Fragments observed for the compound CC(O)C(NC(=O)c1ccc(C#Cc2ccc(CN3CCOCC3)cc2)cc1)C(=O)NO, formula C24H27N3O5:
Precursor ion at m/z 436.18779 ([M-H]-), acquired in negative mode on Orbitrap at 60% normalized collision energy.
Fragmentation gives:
strong (>30%): 41.99814
medium (5-30%): 301.13358 72.00869 261.07831 276.13843
weak (<5%): 44.99782 347.13858 233.08405 319.14377 245.08287
